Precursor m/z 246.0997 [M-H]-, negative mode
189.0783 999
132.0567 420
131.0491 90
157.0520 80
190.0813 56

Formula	C11H13N5O2
Name	1,3-dimethyl-1-{3-methyl-1H-pyrazolo[3,4-b]pyridine-5-carbonyl}urea
Smiles	c12ncc(C(=O)N(C)C(=O)NC)cc1c(C)n[nH]2
Instrument	Bruker timsTOF Pro 2
Collision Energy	stepped 20/40/60 eV
Ccs	158.3
